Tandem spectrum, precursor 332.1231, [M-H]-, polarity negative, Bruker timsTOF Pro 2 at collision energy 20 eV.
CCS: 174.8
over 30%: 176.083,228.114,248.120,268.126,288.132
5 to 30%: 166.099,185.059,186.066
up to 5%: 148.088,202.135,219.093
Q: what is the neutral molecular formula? C14H18F3N3O3. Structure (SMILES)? Cc1c(C(=O)N2CCC(C(=O)O)(C(F)(F)F)C2)cnn1C(C)C.
